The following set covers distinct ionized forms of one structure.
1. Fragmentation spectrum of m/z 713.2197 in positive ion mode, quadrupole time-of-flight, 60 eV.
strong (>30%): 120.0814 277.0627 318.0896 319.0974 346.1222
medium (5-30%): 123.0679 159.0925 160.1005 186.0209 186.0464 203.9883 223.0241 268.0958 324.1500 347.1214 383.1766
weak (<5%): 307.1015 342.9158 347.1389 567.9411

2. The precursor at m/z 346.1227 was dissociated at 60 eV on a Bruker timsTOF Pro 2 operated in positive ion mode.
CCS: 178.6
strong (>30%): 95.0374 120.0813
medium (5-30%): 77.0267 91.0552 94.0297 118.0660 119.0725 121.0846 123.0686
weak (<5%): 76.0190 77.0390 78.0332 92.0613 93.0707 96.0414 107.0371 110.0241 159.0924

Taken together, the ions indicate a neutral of 345.1152 from 713.2197 as [2M+Na]+; 345.1154 from 346.1227 as [M+H]+.
What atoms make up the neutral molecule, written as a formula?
C17H19N3O3S
Peak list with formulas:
from the [2M+Na]+ precursor, 186.0209 C7H8NO3S+, 160.1005 C10H12N2+, 120.0814 C8H10N+
Predicted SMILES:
CCOc1ccc(S(=O)(=O)N(CCC#N)c2cccc(C)c2)cn1
Any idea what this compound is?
N-(2-cyanoethyl)-6-ethoxy-N-(3-methylphenyl)pyridine-3-sulfonamide
